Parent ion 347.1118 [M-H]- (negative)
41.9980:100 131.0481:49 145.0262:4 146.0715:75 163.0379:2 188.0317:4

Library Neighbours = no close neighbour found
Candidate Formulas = C17H15F3N4O (-2.1 ppm), C13H24Cl2F2N2O2 (+2.3 ppm), C14H24N2O4S2 (+3.8 ppm); 44 CHNOPSFCl formulas within 5 ppm
Formula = C17H15F3N4O
Fragments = 146.0715 C8H8N3-; 131.0481 C7H5N3-; 41.9980 CNO-
Diagnostic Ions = 41.9980 = cyanate
Groups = amide; benzene ring; pyridine; imidazole; trifluoromethyl
Name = N-(2-{3-METHYL-3H-IMIDAZO[4,5-B]PYRIDIN-2-YL}ETHYL)-4-(TRIFLUOROMETHYL)BENZAMIDE
Smiles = Cn1c(CCNC(=O)c2ccc(C(F)(F)F)cc2)nc2cccnc21
Instrument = Orbitrap ID-X
Collision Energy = NCE 60%
